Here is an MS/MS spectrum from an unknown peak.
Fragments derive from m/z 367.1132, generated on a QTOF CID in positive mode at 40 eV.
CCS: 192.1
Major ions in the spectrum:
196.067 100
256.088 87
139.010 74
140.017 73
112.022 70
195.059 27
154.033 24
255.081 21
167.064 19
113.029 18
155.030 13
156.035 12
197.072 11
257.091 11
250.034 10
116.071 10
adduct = [M+H]+
precursor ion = C17H20FN2O4S+
formula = C17H19FN2O4S
smiles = COC(=O)C(C)(C)NC(=O)c1sc(COc2ccc(F)cc2)nc1C
